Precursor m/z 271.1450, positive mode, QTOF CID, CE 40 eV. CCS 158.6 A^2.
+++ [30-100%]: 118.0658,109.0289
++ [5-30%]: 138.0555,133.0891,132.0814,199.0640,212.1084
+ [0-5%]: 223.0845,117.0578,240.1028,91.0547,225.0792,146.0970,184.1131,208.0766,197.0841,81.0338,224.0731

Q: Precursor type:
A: [M+H]+
Q: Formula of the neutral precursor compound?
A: C16H18N2O2
Q: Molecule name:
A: N-methyl-3-[(2-methyl-2,3-dihydro-1H-indol-1-yl)methyl]furan-2-carboxamide
Q: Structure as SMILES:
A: CNC(=O)c1occc1CN1c2ccccc2CC1C
